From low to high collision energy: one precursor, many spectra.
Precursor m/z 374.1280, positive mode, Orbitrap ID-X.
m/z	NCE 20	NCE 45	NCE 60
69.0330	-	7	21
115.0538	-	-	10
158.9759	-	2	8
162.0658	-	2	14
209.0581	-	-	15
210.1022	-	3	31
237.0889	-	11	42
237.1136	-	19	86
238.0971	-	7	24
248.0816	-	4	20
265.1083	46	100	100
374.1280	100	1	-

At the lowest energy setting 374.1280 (C17H20N5O3S+) is the base peak; at the highest, 265.1083 (C15H13N4O+) is.
{"adduct": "[M+H]+", "fragments": "265.1083 C15H13N4O+; 248.0816 C15H10N3O+; 237.1136 C14H13N4+; 209.0581 C12H7N3O+; 162.0658 C8H8N3O+", "formula": "C17H19N5O3S", "smiles": "CN(C)S(=O)(=O)N1CCc2c(nc3cc(-c4ccccc4)[nH]n3c2=O)C1", "name": "N~6~,N~6~-DIMETHYL-9-OXO-2-PHENYL-5,7,8,9-TETRAHYDROPYRAZOLO[1,5-A]PYRIDO[3,4-D]PYRIMIDINE-6(1H)-SULFONAMIDE"}
